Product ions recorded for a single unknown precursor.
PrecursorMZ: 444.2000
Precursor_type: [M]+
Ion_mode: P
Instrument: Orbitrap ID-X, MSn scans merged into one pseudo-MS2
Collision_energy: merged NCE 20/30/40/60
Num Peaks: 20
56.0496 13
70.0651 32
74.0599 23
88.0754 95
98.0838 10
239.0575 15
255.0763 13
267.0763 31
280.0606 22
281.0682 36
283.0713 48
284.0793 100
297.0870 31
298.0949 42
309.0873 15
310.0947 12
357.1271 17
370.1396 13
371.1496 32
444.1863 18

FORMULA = C22H28N4O6
SMILES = O=C1c2c(O)ccc(O)c2C(=O)c2c(NCCNCCO)ccc(NCCNCCO)c21
NAME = mitoxantrone
